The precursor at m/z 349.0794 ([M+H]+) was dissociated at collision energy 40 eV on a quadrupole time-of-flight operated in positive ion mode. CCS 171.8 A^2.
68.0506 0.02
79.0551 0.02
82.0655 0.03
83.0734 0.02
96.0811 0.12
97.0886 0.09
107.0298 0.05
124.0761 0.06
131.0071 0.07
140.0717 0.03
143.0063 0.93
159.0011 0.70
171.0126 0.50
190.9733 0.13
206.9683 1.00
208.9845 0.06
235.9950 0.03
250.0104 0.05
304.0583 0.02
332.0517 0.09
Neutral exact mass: 348.0711. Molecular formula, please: C14H18ClFN2O3S. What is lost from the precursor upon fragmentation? H3N (ammonia) to 332.0517. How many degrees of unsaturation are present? 6. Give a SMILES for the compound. Cc1cc(S(=O)(=O)N2CCCC(CC(N)=O)C2)c(Cl)cc1F.
